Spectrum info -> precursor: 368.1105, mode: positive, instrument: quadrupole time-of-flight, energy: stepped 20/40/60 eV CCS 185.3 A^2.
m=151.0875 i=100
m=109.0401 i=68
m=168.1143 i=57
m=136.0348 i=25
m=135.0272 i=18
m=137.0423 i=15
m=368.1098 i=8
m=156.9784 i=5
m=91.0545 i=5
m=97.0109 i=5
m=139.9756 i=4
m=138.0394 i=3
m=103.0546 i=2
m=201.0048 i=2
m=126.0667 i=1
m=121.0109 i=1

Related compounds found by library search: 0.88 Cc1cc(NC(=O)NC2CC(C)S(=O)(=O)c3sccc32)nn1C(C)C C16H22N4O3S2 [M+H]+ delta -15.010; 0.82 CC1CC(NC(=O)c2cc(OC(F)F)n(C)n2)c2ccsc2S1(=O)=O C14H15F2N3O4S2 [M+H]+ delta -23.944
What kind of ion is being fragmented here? [M+H]+
Predicted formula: C16H21N3O3S2
Structural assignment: Cc1cc(C(=O)NC2CC(C)S(=O)(=O)c3sccc32)nn1C(C)C
